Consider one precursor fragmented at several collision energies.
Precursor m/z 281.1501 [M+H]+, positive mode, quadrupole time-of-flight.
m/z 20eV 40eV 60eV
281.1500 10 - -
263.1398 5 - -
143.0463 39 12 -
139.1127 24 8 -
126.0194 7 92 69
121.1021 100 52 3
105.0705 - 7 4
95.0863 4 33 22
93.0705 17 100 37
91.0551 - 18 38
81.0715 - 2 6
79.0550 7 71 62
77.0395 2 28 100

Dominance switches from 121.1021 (C9H13+) to 77.0395 (C6H5+) across the collision energy range.
1. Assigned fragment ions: 143.0463 C5H7N2O3+, 139.1127 C9H15O+, 126.0194 C5H4NO3+, 121.1021 C9H13+, 95.0863 C7H11+, 93.0705 C7H9+, 91.0551 C7H7+, 79.0550 C6H7+
2. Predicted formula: C14H20N2O4
3. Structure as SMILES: C1CCCCC12OCCC2NC(=O)c1cc(CO)on1
4. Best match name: 5-(hydroxymethyl)-N-{1-oxaspiro[4.5]decan-4-yl}-1,2-oxazole-3-carboxamide
